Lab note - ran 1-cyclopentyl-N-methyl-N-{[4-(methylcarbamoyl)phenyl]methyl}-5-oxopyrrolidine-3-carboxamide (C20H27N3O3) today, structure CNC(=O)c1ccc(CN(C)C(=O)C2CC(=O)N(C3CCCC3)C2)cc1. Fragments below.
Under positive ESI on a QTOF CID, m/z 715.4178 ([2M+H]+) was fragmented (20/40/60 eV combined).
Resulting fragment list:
strong (>30%): 358.2138
medium (5-30%): 98.0972 148.0770 259.1082 261.1243 327.1714
weak (<5%): 290.1504
